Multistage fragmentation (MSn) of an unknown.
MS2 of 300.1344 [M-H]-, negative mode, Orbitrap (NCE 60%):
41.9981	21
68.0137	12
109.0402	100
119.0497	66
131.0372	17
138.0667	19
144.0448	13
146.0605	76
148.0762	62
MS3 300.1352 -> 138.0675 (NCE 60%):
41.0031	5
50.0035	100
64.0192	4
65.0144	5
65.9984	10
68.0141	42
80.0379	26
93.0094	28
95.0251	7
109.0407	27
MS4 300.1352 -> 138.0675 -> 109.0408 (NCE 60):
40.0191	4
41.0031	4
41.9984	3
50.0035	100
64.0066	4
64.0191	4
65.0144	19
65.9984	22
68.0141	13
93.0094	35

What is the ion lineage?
C16H18N3O3- -(C10H10O2)-> C6H8N3O- -(CH3N)-> C5H5N2O-
{"formula": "C16H19N3O3", "smiles": "CCc1onc(C)c1NC(=O)N1CCc2ccc(O)cc2C1"}
